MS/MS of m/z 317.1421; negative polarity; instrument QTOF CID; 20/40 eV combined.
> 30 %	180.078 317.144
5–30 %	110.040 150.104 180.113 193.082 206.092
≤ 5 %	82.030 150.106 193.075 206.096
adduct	[M-H]-
formula	C16H19FN4O2
precursor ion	C16H18FN4O2-
smiles	c1c(F)cccc1N1CCN(C(=O)NC2C3CNCC32)CC1=O
